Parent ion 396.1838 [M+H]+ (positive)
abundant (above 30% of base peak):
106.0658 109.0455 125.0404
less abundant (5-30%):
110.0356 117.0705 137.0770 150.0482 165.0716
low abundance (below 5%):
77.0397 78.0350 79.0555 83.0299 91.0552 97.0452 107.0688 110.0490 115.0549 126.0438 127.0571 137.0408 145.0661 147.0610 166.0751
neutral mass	395.1758
formula	C21H22FN5O2
diagnostic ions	109.0455 = fluorobenzyl
smiles	O=C(Nc1ccn(CCc2ccncc2)n1)NC1CCCOc2cc(F)ccc21
name	1-(8-fluoro-2,3,4,5-tetrahydro-1-benzoxepin-5-yl)-3-{1-[2-(pyridin-4-yl)ethyl]-1H-pyrazol-3-yl}urea
instrument	Bruker timsTOF Pro 2
collision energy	60 eV
ccs	183.9
